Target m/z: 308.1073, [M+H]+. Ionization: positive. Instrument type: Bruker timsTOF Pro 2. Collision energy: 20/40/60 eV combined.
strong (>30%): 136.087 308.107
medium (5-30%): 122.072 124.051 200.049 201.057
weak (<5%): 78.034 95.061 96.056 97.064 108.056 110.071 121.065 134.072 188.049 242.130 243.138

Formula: C14H17N3O3S. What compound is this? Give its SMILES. Cc1cccc(OCc2nnc3n2CCS(=O)(=O)CC3)c1. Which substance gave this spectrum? 3-[(3-methylphenoxy)methyl]-5H,6H,8H,9H-7lambda6-[1,2,4]triazolo[4,3-d][1,4]thiazepine-7,7-dione.
